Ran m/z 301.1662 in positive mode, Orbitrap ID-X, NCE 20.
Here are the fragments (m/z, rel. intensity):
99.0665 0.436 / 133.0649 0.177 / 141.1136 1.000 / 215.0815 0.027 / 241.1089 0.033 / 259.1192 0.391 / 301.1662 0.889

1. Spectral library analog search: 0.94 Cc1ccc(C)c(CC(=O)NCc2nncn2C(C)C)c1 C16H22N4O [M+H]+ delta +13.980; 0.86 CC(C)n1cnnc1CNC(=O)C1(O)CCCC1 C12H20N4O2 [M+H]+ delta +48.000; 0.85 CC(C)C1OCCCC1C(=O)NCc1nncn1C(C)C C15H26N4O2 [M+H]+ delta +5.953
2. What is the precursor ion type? [M+H]+
3. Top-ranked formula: C16H20N4O2
4. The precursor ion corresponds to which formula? C16H21N4O2+
5. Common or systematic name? N-{[4-(propan-2-yl)-4H-1,2,4-triazol-3-yl]methyl}-3,4-dihydro-2H-1-benzopyran-4-carboxamide
6. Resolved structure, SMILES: CC(C)n1cnnc1CNC(=O)C1CCOc2ccccc21
